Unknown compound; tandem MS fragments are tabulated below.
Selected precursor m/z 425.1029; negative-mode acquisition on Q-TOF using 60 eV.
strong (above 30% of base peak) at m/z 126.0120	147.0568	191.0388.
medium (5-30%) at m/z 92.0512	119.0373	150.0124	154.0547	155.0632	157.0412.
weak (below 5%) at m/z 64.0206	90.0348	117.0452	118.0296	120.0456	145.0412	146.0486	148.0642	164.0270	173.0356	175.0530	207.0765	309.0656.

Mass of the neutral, [M-H]- basis: 425.1029 + 1.0073 = 426.1102 Da
Elemental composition C21H19ClN4O4 (+1.6 ppm, RDBE 14), picked from 270 formulas within 10 ppm.
Sub-formulas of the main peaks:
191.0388 C10H8ClN2-, loss of C11H10N2O4
157.0412 C9H5N2O-, loss of C12H13ClN2O3
147.0568 C8H7N2O-, loss of C13H11ClN2O3
92.0512 C6H6N-, loss of C15H12ClN3O4
90.0348 C6H4N-, loss of C15H14ClN3O4
Explained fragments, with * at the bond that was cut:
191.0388 *c1cnn(-c2cccc(Cl)c2)c1C
147.0568 *CNC(=O)c1ccc(N*)cc1
92.0512 *Nc1ccc(*)cc1
90.0348 *Nc1ccc(*)cc1
Best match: methyl 2-({4-[1-(3-chlorophenyl)-5-methyl-1H-pyrazole-4-amido]phenyl}formamido)acetate (C21H19ClN4O4), SMILES COC(=O)CNC(=O)c1ccc(NC(=O)c2cnn(-c3cccc(Cl)c3)c2C)cc1
